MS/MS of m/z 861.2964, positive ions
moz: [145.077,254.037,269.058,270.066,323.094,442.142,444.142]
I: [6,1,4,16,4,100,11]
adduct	[2M+Na]+
neutral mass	419.1528
formula	C21H21N7OS
fragments	442.142 C21H21N7NaOS+
rdbe	15
groups	methoxy; thioether; benzene ring
smiles	C=CCn1c(SC(C)c2nnnn2-c2ccccc2)nnc1-c1ccc(OC)cc1
instrument	Bruker timsTOF Pro 2
collision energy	20/40/60 eV combined
ccs	290.7
